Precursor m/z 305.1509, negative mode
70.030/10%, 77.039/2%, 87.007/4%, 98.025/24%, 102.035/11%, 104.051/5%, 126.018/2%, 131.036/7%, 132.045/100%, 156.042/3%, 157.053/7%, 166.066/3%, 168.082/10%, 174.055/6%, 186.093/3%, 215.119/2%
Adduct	[M-H]-
Formula	C16H22N2O4
Precursor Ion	C16H21N2O4-
Fragments	174.055 C10H8NO2-; 168.082 C12H10N-; 157.053 C10H7NO-; 132.045 C8H6NO-; 131.036 C5H7O4-; 102.035 C7H4N-; 98.025 C4H4NO2-; 70.030 C3H4NO-
Groups	carboxylic acid; amide; alcohol; aniline nitrogen; benzene ring; piperidine
Smiles	CC(O)(CNC(=O)c1ccccc1N1CCCCC1)C(=O)O
Name	2-hydroxy-2-methyl-3-{[2-(piperidin-1-yl)phenyl]formamido}propanoic acid
Instrument	Bruker timsTOF Pro 2
Collision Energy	60 eV
Ccs	172.1
